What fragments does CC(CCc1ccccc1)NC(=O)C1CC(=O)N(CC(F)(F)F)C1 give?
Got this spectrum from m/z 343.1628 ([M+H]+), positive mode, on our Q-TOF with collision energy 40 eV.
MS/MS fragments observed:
194.043 4
174.037 6
166.048 25
146.042 7
138.053 3
112.038 33
100.040 11
92.031 6
91.055 100
Collision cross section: 172.4
